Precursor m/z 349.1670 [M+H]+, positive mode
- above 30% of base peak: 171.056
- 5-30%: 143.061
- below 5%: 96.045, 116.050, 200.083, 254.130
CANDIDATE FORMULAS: C20H20N4O2 (+3.2 ppm), C12H25ClN8S (-4.1 ppm), C13H25FN6S2 (+8.9 ppm); 59 CHNOPSFCl formulas within 10 ppm
FORMULA: C20H20N4O2
SMILES: c1cccnc1OC1CCN(C(=O)c2ccc(-n3cccn3)cc2)CC1
INSTRUMENT: Bruker timsTOF Pro 2
COLLISION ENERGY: 40 eV
CCS: 185.3
